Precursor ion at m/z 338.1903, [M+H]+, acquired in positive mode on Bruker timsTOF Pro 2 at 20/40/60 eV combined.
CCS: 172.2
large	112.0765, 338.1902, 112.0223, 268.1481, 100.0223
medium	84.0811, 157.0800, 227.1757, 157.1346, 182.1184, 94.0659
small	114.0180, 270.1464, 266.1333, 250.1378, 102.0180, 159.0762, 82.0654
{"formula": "C17H27N3O2S", "smiles": "CCN(CCc1nccs1)C(=O)C1CCN(C(=O)C(C)C)CC1"}
